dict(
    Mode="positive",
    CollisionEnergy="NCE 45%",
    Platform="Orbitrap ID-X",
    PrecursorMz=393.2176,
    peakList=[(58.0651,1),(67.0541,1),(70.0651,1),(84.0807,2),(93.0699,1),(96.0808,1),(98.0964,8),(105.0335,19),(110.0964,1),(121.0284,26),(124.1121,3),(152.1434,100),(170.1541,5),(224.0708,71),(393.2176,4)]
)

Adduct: [M+H]+
Neutral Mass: 392.2100
Candidate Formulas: C15H30FN6O3P (+0.6 ppm), C24H28N2O3 (+0.8 ppm), C18H29N6O2P (+3.5 ppm), C17H25FN8O2 (+4.8 ppm); 32 CHNOPSFCl formulas within 5 ppm
Formula: C24H28N2O3
Fragments: 224.0708 C14H10NO2+, 152.1434 C10H18N+, 121.0284 C7H5O2+, 105.0335 C7H5O+, 98.0964 C6H12N+
Diagnostic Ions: 105.0335 = benzoyl, 84.0807 = tetrahydropyridinium (piperidine type)
Smiles: C1CCCN2CCCC(COC(=O)c3ccc(NC(=O)c4ccccc4)cc3)C12
